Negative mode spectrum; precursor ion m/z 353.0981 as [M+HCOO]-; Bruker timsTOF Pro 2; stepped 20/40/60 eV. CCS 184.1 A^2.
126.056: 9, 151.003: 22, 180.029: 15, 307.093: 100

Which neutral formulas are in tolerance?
C15H14F6 (-0.2 ppm), C15H17FN2O2S (+1.4 ppm), C13H22FO3PS (-4.0 ppm); 50 CHNOPSFCl formulas within 10 ppm
Formula:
C15H17FN2O2S
Annotation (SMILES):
OCC1(CNC(=O)NCc2cc3cc(F)ccc3s2)CC1
